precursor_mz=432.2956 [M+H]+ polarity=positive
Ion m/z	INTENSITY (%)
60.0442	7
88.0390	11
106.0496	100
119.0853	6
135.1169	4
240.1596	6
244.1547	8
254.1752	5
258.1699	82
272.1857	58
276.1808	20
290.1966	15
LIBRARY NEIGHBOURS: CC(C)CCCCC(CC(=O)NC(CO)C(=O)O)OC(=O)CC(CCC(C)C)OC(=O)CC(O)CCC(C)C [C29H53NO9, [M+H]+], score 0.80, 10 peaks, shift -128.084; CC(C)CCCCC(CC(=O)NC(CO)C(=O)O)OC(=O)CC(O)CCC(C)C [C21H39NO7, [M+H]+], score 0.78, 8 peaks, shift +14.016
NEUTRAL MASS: 431.2883
FORMULA: C22H41NO7
PRECURSOR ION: C22H42NO7+
FRAGMENTS: 290.1966 C14H28NO5+; 276.1808 C13H26NO5+; 272.1857 C14H26NO4+; 258.1699 C13H24NO4+; 244.1547 C12H22NO4+; 106.0496 C3H8NO3+; 88.0390 C3H6NO2+; 60.0442 C2H6NO+
SMILES: CCC(C)CCC(O)CC(=O)OC(CCCCC(C)C)CC(=O)NC(CO)C(=O)O
INSTRUMENT: Orbitrap ID-X
COLLISION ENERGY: 20% (normalized)
